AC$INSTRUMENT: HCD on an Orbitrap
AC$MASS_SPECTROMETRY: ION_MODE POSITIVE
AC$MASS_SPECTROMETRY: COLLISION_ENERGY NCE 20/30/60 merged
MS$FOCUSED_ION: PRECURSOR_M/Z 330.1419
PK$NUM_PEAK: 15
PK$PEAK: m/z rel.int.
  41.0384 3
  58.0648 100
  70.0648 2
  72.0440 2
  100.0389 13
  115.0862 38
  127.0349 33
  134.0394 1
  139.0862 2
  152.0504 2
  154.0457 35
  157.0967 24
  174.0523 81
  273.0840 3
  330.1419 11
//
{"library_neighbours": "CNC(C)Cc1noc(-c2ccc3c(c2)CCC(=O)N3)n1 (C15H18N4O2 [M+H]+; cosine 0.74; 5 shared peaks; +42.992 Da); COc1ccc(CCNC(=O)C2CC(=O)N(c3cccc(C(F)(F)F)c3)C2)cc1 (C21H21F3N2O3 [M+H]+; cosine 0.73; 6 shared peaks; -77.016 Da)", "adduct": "[M+H]+", "formula": "C15H18F3N3O2", "smiles": "NC(CC(=O)NCC(=O)NC1CC1)Cc1cc(F)c(F)cc1F"}
